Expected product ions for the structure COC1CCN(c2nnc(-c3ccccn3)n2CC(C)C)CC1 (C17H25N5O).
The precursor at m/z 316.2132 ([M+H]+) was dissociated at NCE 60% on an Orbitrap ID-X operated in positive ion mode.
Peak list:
55.0542(8.2) (C4H7+)
96.0556(3.1)
103.0542(2.3)
105.0446(8.1) (C6H5N2+)
110.0600(4.8)
119.0605(2.3)
124.0757(16.2)
152.0704(2.6)
174.0775(100.0) (C8H8N5+)
190.0724(9.0)
200.0931(44.5) (C10H10N5+)
228.1247(18.7) (C12H14N5+)
